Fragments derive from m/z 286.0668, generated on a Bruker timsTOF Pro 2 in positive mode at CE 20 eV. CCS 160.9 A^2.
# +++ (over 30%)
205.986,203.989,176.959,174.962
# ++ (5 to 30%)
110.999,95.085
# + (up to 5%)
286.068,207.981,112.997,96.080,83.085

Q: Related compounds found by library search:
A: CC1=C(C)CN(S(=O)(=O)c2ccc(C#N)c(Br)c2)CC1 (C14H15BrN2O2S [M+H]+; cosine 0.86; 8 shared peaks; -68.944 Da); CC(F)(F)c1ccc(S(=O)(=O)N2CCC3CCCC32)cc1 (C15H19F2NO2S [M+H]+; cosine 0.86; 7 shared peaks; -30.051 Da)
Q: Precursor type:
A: [M+H]+
Q: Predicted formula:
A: C13H16ClNO2S
Q: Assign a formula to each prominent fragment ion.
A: 203.989 C7H7ClNO2S+, 174.962 C6H4ClO2S+, 110.999 C6H4Cl+, 95.085 C7H11+
Q: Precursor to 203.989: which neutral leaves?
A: C6H10
Q: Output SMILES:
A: CC1=C(C)CN(S(=O)(=O)c2ccc(Cl)cc2)CC1
